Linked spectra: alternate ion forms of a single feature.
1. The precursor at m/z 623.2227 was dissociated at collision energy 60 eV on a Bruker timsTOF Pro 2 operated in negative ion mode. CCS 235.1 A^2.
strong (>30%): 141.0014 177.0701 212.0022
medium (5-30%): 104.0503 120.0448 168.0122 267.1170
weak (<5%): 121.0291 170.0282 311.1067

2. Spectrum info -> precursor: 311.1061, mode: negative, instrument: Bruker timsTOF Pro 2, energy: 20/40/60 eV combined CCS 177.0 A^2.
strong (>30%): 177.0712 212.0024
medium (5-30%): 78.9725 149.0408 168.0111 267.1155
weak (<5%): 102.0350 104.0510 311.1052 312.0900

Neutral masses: 312.1150 from 623.2227 as [2M-H]-; 312.1134 from 311.1061 as [M-H]-.
formula: C14H20N2O4S
fragments: from the [M-H]- precursor, 267.1155 C13H19N2O2S-; 212.0024 C8H6NO4S-; 168.0111 C7H6NO2S-; 102.0350 C7H4N-; 78.9725 HNO2S-
smiles: CCN(CC1CC1)S(=O)(=O)NCc1cccc(C(=O)O)c1
